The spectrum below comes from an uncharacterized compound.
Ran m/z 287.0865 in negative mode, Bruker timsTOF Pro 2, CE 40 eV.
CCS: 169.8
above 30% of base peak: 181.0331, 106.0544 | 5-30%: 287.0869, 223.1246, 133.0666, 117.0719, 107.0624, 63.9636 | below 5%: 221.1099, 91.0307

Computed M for [M-H]-: 287.0865 + 1.0073 = 288.0938
There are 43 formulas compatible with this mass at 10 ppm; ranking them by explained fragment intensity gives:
C15H16N2O2S +1.8 ppm, 100%
C13H21O3PS -3.9 ppm, 100%
C14H21ClO2S -4.5 ppm, 100%
Explained-intensity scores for C15H16N2O2S and C13H21O3PS are indistinguishable; the molecular formula is C15H16N2O2S (+1.8 ppm, RDBE 9).
Main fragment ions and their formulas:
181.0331 C9H9O2S-, loss of C6H6N2
117.0719 C9H9-, loss of C6H6N2O2S
107.0624 C6H7N2-, loss of C9H8O2S
106.0544 C6H6N2-, loss of C9H9O2S
63.9636 O2S-, loss of C15H15N2
Fragment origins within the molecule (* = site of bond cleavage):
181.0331 *S(=O)(=O)c1ccc2c(c1)CCC2
117.0719 *c1ccc2c(c1)CCC2
107.0624 *Nc1ccncc1C
106.0544 *Nc1ccncc1C
The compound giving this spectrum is N-(3-methylpyridin-4-yl)-2,3-dihydro-1H-indene-5-sulfonamide, C15H16N2O2S, SMILES Cc1cnccc1NS(=O)(=O)c1ccc2c(c1)CCC2.
